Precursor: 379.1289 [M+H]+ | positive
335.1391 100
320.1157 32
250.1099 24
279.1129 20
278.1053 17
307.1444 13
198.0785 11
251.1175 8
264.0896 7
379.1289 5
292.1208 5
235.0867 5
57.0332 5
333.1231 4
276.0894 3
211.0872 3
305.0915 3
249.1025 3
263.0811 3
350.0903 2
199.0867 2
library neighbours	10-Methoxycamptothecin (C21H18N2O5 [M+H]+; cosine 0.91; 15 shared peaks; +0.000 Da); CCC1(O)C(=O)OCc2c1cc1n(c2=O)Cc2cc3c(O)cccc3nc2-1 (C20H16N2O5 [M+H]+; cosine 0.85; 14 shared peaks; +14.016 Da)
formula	C21H18N2O5
fragments	335.1391 C20H19N2O3+, 320.1157 C19H16N2O3+, 250.1099 C16H14N2O+
smiles	c1(=O)c2c(cc3n1Cc1cc4c(OC)cccc4nc1-3)C(O)(CC)C(=O)OC2
name	9-Methoxycamptothecin
main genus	Nothapodytes
instrument	Orbitrap ID-X
collision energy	NCE 45
